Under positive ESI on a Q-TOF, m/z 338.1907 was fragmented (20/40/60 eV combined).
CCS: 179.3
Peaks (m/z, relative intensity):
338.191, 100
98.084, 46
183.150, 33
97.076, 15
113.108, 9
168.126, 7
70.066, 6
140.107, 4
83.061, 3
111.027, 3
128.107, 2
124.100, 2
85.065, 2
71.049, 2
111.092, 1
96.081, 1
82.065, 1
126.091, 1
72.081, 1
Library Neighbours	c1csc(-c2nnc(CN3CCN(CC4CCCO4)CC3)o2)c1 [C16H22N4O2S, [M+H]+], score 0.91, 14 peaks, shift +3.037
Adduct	[M+H]+
Neutral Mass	337.1824
Candidate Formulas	C17H27N3O2S (+3.0 ppm), C14H26ClF2N5 (-3.1 ppm), C10H24FN9OS (+7.6 ppm), C18H28NO3P (+8.1 ppm), C17H24FN3O3 (+9.6 ppm); 28 CHNOPSFCl formulas within 10 ppm
Formula	C17H27N3O2S
Precursor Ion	C17H28N3O2S+
Fragments	183.150 C10H19N2O+, 168.126 C9H16N2O+, 140.107 C8H14NO+, 113.108 C6H13N2+, 98.084 C5H10N2+, 97.076 C5H9N2+, 83.061 C4H7N2+, 70.066 C4H8N+
Groups	amide; tertiary amine; piperazine; thiophene
Smiles	O=C(CN1CCN(CC2CCCO2)CC1)NCCc1ccsc1
